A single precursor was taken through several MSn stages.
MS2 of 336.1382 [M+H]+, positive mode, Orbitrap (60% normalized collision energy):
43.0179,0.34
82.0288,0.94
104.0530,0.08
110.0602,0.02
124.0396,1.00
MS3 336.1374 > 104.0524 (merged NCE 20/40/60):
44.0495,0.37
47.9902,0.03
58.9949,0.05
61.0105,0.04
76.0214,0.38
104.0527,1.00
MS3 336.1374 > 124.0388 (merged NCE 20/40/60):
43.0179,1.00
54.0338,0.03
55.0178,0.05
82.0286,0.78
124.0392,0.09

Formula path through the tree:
C16H22N3O3S+ -(C12H12N2O3)-> C4H10NS+
C16H22N3O3S+ -(C10H16N2OS)-> C6H6NO2+
Give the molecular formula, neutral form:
C16H21N3O3S
Give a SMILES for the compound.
Cc1noc(C)c1C(=O)NCC(c1ccoc1)N1CCSCC1
